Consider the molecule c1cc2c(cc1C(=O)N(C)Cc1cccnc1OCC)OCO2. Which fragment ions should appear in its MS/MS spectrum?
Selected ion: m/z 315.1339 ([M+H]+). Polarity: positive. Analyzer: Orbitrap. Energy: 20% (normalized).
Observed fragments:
strong (above 30% of base peak) at m/z 108.0442, 136.0756.
medium (5-30%) at m/z 149.0232, 180.0655, 315.1339.
weak (below 5%) at m/z 110.0599, 172.0754, 208.0967.
